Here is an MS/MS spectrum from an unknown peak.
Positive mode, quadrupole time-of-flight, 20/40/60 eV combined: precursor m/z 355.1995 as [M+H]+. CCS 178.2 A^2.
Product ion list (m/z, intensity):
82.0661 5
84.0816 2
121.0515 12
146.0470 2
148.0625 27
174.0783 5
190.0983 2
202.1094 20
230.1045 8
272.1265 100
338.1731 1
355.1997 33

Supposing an [M+H]+ ion, M works out to 355.1995 - 1.0073 = 354.1922 Da.
Formula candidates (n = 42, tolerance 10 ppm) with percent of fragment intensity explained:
C19H25F3N2O +0.9 ppm, 100%
C17H22N8O +1.6 ppm, 100%
C14H23FN8O2 -1.6 ppm, 100%
C15H27N6O2P -3.1 ppm, 96%
C21H26N2O3 -6.0 ppm, 100%
Candidates C17H22N8O and C21H26N2O3 explain the spectrum equally; C17H22N8O is correct (+1.6 ppm, RDBE 11).
Can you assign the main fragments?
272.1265 C12H14N7O+, loss of C5H9N
202.1094 C10H12N5+, loss of C7H11N3O
148.0625 C6H6N5+, loss of C11H17N3O
121.0515 C5H5N4+, loss of C12H18N4O
82.0661 C5H8N+, loss of C12H15N7O
Suggested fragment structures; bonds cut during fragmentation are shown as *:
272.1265 *c1noc(C2CCN(c3ccc4nncn4n3)CC2)n1
202.1094 *C1CCN(c2ccc3nncn3n2)CC1
121.0515 *c1ccc2nncn2n1
82.0661 *C1(N)CCCC1
Structure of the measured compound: 1-[5-(1-{[1,2,4]triazolo[4,3-b]pyridazin-6-yl}piperidin-4-yl)-1,2,4-oxadiazol-3-yl]cyclopentan-1-amine, C17H22N8O, NC1(c2noc(C3CCN(c4ccc5nncn5n4)CC3)n2)CCCC1.
